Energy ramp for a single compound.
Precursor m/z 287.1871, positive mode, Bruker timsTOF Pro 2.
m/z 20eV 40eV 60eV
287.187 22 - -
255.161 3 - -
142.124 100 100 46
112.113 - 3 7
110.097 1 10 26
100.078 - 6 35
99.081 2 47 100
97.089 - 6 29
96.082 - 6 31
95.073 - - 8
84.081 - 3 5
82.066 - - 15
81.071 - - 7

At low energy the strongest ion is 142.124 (C8H16NO+), but at high energy 99.081 (C6H11O+) outgrows it.
Q: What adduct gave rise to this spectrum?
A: [M+H]+
Q: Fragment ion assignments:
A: 142.124 C8H16NO+, 110.097 C7H12N+, 100.078 C5H10NO+, 99.081 C6H11O+, 97.089 C6H11N+, 96.082 C6H10N+, 82.066 C5H8N+
Q: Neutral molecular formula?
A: C16H22N4O
Q: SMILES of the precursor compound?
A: COC1CN(Cc2ncnn2-c2ccccc2)CCC1C
